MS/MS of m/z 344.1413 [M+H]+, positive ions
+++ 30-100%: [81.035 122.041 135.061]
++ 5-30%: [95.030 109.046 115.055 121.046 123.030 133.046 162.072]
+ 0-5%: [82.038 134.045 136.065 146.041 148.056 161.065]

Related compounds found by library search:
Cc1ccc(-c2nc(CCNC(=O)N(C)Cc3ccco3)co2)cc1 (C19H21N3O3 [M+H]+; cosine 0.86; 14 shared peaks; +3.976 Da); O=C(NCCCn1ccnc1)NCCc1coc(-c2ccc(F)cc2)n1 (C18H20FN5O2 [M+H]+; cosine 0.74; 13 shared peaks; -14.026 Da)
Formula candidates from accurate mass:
C18H18FN3O3 (+2.3 ppm), C11H15F2N9O2 (+6.8 ppm), C11H23F2N5OS2 (+8.2 ppm); 59 CHNOPSFCl formulas within 10 ppm
Which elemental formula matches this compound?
C18H18FN3O3
Which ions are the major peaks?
162.072 C10H9FN+, 161.065 C10H8FN+, 123.030 C6H5NO2+, 109.046 C7H6F+, 95.030 C6H4F+
What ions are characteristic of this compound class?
109.046 = fluorobenzyl
Elucidated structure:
CN(Cc1ccco1)C(=O)NCCc1coc(-c2ccc(F)cc2)n1
Instrument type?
Bruker timsTOF Pro 2
Collision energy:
60 eV
CCS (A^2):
177.6
